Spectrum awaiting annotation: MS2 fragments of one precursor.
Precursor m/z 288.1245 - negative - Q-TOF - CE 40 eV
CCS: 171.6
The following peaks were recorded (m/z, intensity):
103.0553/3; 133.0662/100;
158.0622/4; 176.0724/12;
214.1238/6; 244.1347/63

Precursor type [M-H]-; M(neutral) = 288.1245 + 1.0073 = 289.1318 Da.
Entry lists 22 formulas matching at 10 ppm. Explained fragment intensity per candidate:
C8H21ClFN5O3 +0.3 ppm, 98%
C7H21FN5O4P +0.9 ppm, 100%
C16H19NO4 +1.3 ppm, 100%
C10H20N5O3P +4.8 ppm, 98%
Rather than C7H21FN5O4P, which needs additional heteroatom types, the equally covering C16H19NO4 is selected (+1.3 ppm, RDBE 8).
Which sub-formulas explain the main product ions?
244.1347 C15H18NO2-, loss of carbon dioxide (CO2)
214.1238 C14H16NO-, loss of C2H2O3
176.0724 C10H10NO2-, loss of C6H8O2
158.0622 C10H8NO-, loss of C6H10O3
133.0662 C9H9O-, loss of C7H9NO3
Bond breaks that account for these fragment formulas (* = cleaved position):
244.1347 *C1CCCN(C(=O)c2ccc3c(c2)CCOC3)C1
176.0724 *N(*)C(=O)c1ccc2c(c1)CCOC2
133.0662 *c1ccc2c(c1)CCOC2
These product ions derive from O=C(O)C1CCCN(C(=O)c2ccc3c(c2)CCOC3)C1, molecular formula C16H19NO4.
